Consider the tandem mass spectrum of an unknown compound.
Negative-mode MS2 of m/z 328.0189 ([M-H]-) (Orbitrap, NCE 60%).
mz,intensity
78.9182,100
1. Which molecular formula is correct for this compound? C13H16BrNO4
2. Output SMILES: CC(C)(C)OC(=O)NC(C(=O)O)c1ccccc1Br
